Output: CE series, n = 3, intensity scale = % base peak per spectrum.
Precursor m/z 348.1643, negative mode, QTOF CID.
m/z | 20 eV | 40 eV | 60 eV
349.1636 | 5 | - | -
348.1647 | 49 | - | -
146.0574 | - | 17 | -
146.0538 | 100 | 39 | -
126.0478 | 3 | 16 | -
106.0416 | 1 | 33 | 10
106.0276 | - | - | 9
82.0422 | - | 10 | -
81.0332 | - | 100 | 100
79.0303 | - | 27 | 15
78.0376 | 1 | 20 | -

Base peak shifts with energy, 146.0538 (C5H6F2N3-) first, then 81.0332 (C5H5O-) at the top of the ramp.
1. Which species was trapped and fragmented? [M-H]-
2. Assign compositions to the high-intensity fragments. 146.0538 C5H6F2N3-, 126.0478 C5H5FN3-, 106.0416 C5H4N3-, 81.0332 C5H5O-, 79.0303 C4H3N2-
3. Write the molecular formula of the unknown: C17H21F2N5O
4. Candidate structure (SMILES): O=C(Nc1cnn(CC(F)F)c1)NC1CCCN(c2ccccc2)C1
